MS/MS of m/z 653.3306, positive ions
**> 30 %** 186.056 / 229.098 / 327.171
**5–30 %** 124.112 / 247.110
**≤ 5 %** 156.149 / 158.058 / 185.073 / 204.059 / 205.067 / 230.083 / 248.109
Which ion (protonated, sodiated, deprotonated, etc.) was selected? [2M+H]+. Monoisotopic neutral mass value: 326.1630. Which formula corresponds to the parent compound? C19H22N2O3. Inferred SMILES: Cc1nc(C(=O)N2CCOC3(CCCC3)C2)c(-c2ccccc2)o1. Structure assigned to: 9-(2-methyl-5-phenyl-1,3-oxazole-4-carbonyl)-6-oxa-9-azaspiro[4.5]decane. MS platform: Bruker timsTOF Pro 2. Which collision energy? stepped 20/40/60 eV. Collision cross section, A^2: 250.2.
